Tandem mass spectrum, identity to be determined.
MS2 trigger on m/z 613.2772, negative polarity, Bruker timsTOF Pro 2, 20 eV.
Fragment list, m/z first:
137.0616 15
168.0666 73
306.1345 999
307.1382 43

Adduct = [2M-H]-
Formula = C16H21NO5
Smiles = C1(C(=O)O)CCN(C(=O)CCOc2ccc(C)cc2OC)C1
Name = 1-[3-(2-methoxy-4-methylphenoxy)propanoyl]pyrrolidine-3-carboxylic acid
